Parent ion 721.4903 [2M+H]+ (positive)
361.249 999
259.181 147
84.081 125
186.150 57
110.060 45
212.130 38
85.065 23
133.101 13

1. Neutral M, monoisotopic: 360.2413
2. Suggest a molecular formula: C21H32N2O3
3. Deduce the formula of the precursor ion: C42H65N4O6+
4. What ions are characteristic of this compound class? 84.081 = tetrahydropyridinium (piperidine type)
5. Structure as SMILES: Cc1cccc(C)c1CCNC(=O)N1CCC(OCC2CCCO2)CC1
6. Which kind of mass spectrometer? Bruker timsTOF Pro 2
7. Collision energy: stepped 20/40/60 eV
8. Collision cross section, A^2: 279.5
